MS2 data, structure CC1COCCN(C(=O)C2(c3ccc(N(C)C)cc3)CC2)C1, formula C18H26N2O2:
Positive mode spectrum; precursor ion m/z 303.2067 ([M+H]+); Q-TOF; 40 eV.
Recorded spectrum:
118.0662:64[C8H8N+] 120.0817:75[C8H10N+] 130.0658:84[C9H8N+] 131.0740:98[C9H9N+] 132.0812:50[C9H10N+] 133.0891:40[C9H11N+] 142.1236:270[C8H16NO+] 144.0818:201[C10H10N+] 145.0894:637[C10H11N+] 146.0970:999[C10H12N+] 147.1044:454[C10H13N+] 148.1120:144[C10H14N+] 158.0977:32[C11H12N+] 160.1130:447[C11H14N+] 168.1027:49[C9H14NO2+] 172.0767:58[C11H10NO+] 173.0846:164[C11H11NO+] 175.1002:94[C11H13NO+] 190.1106:35[C11H14N2O+] 288.1846:56[C17H24N2O2+]
